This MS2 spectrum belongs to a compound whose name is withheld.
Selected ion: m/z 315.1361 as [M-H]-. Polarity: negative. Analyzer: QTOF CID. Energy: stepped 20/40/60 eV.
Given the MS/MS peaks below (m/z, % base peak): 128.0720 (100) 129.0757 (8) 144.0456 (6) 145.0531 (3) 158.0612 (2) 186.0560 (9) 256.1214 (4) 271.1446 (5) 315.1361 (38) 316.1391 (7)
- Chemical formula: C17H20N2O4
- Functional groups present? carboxylic acid, amide, methoxy, benzene ring, indole, pyrrolidine
- Structure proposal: COc1ccc2[nH]cc(CC(=O)N3CCC(C)(C(=O)O)C3)c2c1
